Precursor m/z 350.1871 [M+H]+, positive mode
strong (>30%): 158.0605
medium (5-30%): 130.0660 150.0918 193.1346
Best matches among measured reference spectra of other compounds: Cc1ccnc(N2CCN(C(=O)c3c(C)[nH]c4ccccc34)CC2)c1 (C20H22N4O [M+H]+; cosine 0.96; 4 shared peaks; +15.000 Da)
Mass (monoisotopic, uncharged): 349.1790
Which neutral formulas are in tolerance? C15H28ClF4NO (+0.8 ppm), C9H26F2N7O3P (-1.3 ppm), C21H23N3O2 (+2.3 ppm), C16H23F4N3O (+6.0 ppm), C19H22F3N3 (+9.3 ppm); 39 CHNOPSFCl formulas within 10 ppm
Elemental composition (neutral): C21H23N3O2
Precursor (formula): C21H24N3O2+
Substructure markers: 130.0660 = indolylmethyl (quinolinium)
Degrees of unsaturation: 12
Write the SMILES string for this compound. COc1ccccc1N1CCN(C(=O)c2c(C)[nH]c3ccccc23)CC1
MS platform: Bruker timsTOF Pro 2
Which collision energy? 40 eV
Collision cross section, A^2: 188.7
